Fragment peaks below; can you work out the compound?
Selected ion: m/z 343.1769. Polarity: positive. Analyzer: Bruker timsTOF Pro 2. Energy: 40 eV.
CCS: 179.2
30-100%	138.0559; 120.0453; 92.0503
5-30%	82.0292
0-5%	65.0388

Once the [M+H]+ adduct is accounted for, M = 343.1769 - 1.0073 = 342.1696 Da.
For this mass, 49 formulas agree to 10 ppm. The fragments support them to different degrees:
C11H22N10OS -0.7 ppm, 100%
C18H22N4O3 +1.3 ppm, 100%
C15H23FN4O4 -2.1 ppm, 100%
C16H27N2O4P -3.6 ppm, 100%
Tie-break: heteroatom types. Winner C18H22N4O3 (+1.3 ppm, RDBE 10); runner-up C11H22N10OS needs more element kinds.
Assign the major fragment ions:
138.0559 C7H8NO2+, loss of C11H15N3O
120.0453 C7H6NO+, loss of C11H17N3O2
92.0503 C6H6N+, loss of C12H17N3O3
82.0292 C4H4NO+, loss of C14H19N3O2
Substructure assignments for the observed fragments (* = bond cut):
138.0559 *C(=O)c1c(C)noc1CC
120.0453 *C(=O)Cc1ccccn1
92.0503 *Cc1ccccn1
82.0292 *c1onc(C)c1*
It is 1-[4-(5-ethyl-3-methyl-1,2-oxazole-4-carbonyl)piperazin-1-yl]-2-(pyridin-2-yl)ethan-1-one, C18H22N4O3; SMILES string CCc1onc(C)c1C(=O)N1CCN(C(=O)Cc2ccccn2)CC1.
